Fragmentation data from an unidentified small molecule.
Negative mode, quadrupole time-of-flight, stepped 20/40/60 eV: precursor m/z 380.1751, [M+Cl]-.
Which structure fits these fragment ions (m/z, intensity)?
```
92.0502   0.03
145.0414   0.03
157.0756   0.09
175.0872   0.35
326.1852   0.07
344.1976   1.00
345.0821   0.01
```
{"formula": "C19H27N3O3", "smiles": "O=C(CN1CCCC(CCO)C1)Nc1ccccc1C(=O)NC1CC1"}
